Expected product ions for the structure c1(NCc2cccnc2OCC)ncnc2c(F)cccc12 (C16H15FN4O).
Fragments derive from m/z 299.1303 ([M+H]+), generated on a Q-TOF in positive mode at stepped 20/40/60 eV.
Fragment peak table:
65.0390  2
78.0342  10
80.0498  59
92.0499  33
108.0448  99
136.0762  90
164.0622  4
271.0988  4
299.1307  100
CCS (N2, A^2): 167.4
